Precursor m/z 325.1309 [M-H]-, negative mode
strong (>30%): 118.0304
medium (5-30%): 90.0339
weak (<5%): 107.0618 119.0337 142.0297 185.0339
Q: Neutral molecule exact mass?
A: 326.1379
Q: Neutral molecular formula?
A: C17H18N4O3
Q: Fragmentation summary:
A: 118.0304 C7H4NO-; 90.0339 C6H4N-
Q: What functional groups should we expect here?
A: amide; methoxy; nitrile; benzene ring; pyrrolidine; imidazole
Q: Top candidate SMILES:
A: COC1CC(c2ncc[nH]2)N(C(=O)COc2ccccc2C#N)C1
Q: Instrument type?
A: Bruker timsTOF Pro 2
Q: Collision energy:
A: 60 eV
Q: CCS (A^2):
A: 177.5
